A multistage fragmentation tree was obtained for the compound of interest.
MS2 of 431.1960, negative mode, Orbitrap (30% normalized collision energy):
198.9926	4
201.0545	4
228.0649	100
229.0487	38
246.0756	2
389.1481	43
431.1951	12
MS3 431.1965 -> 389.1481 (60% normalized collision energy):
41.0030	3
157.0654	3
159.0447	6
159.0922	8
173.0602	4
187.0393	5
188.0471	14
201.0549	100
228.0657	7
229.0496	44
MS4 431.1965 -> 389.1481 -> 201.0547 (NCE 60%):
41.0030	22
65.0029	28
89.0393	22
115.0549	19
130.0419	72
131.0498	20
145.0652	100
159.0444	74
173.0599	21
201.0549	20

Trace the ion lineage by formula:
C26H27N2O4- -(C3H6)-> C23H21N2O4- -(C11H12N2O)-> C12H9O3-
Q: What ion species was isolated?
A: [M-H]-
Q: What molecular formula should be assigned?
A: C26H28N2O4
Q: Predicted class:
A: Phenylpropanoids and polyketides > Coumarins and derivatives
Q: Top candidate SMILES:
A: Cc1cc(=O)oc2cc(OC(C)C)c(CCC(=O)NCCc3c[nH]c4ccccc34)cc12
